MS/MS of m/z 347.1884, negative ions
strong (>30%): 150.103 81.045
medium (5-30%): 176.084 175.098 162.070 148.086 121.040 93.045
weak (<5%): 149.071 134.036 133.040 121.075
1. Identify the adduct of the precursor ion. [M-H]-
2. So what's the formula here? C21H24N4O
3. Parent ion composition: C21H23N4O-
4. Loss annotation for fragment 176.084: C12H13N
5. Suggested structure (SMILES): CC(NC(=O)c1c[nH]nc1C1CCCNC1)c1cccc2ccccc12
6. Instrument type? Bruker timsTOF Pro 2
7. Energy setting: 60 eV
8. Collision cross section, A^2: 195.4
